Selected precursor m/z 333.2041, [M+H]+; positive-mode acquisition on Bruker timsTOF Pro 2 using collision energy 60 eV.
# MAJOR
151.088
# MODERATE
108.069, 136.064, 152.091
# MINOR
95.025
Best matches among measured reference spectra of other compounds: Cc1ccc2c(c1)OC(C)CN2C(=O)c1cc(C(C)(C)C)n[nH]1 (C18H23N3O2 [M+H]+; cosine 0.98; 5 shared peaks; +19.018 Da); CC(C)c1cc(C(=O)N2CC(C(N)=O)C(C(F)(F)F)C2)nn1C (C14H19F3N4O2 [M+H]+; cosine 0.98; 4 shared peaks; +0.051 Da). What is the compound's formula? C16H24N6O2. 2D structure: COC1CC(c2nncn2C)N(C(=O)c2cc(C(C)(C)C)n[nH]2)C1.
